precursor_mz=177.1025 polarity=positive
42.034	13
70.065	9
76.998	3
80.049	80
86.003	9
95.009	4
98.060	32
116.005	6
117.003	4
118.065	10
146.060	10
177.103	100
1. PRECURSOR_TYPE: [M+H]+
2. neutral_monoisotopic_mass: 176.0950
3. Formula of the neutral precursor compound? C10H12N2O
4. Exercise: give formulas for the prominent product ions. 146.060 C9H8NO+, 118.065 C8H8N+, 98.060 C5H8NO+, 80.049 C5H6N+, 42.034 C2H4N+
5. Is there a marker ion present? 70.065 = pyrrolinium (proline/pyrrolidine immonium)
6. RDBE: 6
7. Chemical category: Pyridines and derivatives / Pyrrolidinylpyridines
8. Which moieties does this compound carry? lactam; pyridine
9. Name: cotinine
10. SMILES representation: c1ccncc1C1CCC(=O)N1C
11. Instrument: Orbitrap ID-X, MSn scans merged into one pseudo-MS2
12. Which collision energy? stepped or merged NCE 20/40/45/60
